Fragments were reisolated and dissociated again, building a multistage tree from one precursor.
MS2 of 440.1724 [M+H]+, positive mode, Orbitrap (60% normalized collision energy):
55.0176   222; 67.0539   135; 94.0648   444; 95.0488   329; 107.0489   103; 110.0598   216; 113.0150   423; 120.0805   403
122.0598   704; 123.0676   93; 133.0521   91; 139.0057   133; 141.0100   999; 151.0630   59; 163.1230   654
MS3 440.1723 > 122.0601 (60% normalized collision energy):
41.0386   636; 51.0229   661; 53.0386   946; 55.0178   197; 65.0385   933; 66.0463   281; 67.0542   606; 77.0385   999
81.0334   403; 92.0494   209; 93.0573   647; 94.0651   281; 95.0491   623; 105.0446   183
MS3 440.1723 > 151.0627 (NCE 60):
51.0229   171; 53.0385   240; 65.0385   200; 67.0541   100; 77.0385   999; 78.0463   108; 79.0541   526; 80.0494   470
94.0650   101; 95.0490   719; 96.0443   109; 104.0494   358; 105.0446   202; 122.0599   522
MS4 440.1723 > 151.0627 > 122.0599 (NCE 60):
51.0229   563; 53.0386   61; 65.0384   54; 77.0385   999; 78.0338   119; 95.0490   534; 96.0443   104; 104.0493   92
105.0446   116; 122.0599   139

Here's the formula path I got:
C24H27ClN3O3+ -(C17H19ClN2O2)-> C7H8NO+
{"formula": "C24H26ClN3O3", "smiles": "O=C(COc1ccc(Cl)cc1)NCC(c1ccco1)N1CCN(c2ccccc2)CC1"}
